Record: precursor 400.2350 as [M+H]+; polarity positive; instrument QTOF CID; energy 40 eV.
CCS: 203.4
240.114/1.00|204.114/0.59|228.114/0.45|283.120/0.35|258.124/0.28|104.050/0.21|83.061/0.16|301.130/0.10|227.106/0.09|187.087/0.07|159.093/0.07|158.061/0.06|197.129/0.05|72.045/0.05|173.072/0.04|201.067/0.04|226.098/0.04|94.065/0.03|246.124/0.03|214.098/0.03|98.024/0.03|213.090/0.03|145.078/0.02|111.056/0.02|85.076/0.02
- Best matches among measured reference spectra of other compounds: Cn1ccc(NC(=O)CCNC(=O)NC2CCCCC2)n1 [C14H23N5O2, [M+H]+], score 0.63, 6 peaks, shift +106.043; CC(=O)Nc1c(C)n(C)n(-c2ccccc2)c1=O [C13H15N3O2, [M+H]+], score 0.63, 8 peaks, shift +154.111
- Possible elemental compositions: C21H29N5O3 (+1.7 ppm), C17H34FNO8 (+2.2 ppm), C15H31F2N5O5 (-4.0 ppm), C18H39ClNO4P (-7.0 ppm); 53 CHNOPSFCl formulas within 10 ppm
- what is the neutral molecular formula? C21H29N5O3
- How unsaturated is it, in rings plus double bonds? 10
- Structure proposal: Cc1c(NC(=O)CCNC(=O)NC2CCCCC2)c(=O)n(-c2ccccc2)n1C
- Proper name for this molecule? 3-[(cyclohexylcarbamoyl)amino]-N-(1,5-dimethyl-3-oxo-2-phenyl-2,3-dihydro-1H-pyrazol-4-yl)propanamide
